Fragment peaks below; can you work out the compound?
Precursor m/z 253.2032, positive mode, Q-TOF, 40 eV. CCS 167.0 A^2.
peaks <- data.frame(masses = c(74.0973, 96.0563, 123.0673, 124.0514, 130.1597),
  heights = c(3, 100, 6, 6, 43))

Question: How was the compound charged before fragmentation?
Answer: [M+H]+
Question: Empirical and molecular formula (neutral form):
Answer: C13H24N4O
Question: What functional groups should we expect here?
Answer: amide
Question: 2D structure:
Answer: n1[nH]c(CC(=O)N(CCCC)CCCC)nc1C
